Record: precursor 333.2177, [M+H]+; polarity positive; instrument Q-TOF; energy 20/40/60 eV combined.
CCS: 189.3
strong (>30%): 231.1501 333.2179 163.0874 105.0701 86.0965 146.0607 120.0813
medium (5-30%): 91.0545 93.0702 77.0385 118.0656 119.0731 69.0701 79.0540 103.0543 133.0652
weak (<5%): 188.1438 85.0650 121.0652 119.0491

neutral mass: 332.2100
precursor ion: C19H29N2O3+
fragments: 231.1501 C14H19N2O+, 163.0874 C9H11N2O+, 105.0701 C8H9+
diagnostic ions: 91.0545 = benzyl/tropylium; 77.0385 = phenyl
formula: C19H28N2O3
rdbe: 7
groups: urea, benzene ring
smiles: CC(NC(=O)NCc1ccc(COC2CCOCC2)cc1)C1CC1
